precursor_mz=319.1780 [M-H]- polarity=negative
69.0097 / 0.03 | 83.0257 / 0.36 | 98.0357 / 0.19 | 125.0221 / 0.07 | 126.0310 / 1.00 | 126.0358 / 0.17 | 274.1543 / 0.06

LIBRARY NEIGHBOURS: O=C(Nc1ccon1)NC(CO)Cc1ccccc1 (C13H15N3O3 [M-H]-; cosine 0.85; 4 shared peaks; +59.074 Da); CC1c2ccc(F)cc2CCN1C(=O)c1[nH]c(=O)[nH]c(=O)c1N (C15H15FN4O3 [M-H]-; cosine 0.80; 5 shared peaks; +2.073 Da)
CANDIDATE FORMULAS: C16H24N4O3 (+1.4 ppm), C14H26F2N4S (+2.0 ppm), C16H27ClF2N2 (+6.9 ppm), C12H20N10O (+9.7 ppm), C11H22F2N8O (-10.0 ppm); 20 CHNOPSFCl formulas within 10 ppm
FORMULA: C16H24N4O3
SMILES: Nc1c(C(=O)NC(C2CCCC2)C2CCCC2)[nH]c(=O)[nH]c1=O
INSTRUMENT: Bruker timsTOF Pro 2
COLLISION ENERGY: 60 eV
CCS: 184.2
